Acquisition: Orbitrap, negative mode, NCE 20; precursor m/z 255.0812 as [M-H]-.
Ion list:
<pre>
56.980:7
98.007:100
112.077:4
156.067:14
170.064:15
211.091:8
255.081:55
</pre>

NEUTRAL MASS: 256.0882
PRECURSOR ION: C11H15N2O3S-
FRAGMENTS: 211.091 C10H15N2OS-, 156.067 C7H10NO3-, 98.007 C4H4NS-
NEUTRAL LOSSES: CO2 (carbon dioxide) to 211.091
FORMULA: C11H16N2O3S
RDBE: 5
GROUPS: carboxylic acid, amide, thiazole
SMILES: Cc1ncc(C(=O)NC(CC(C)C)C(=O)O)s1
